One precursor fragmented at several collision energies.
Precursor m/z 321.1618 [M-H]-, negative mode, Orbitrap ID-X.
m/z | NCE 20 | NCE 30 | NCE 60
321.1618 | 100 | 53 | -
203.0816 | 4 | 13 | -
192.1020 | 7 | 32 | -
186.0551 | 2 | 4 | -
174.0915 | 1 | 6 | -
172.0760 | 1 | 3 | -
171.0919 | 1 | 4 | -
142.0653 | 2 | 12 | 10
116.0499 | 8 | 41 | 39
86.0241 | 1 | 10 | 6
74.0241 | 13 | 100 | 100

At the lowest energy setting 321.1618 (C20H21N2O2-) is the base peak; at the highest, 74.0241 (C2H4NO2-) is.
fragments: 203.0816 C11H11N2O2-, 192.1020 C11H14NO2-, 142.0653 C10H8N-, 116.0499 C8H6N-, 86.0241 C3H4NO2-, 74.0241 C2H4NO2-
formula: C20H22N2O2
smiles: CC(CNC(Cc1c[nH]c2ccccc12)C(=O)O)c1ccccc1
name: N-(2-phenylpropyl)tryptophan
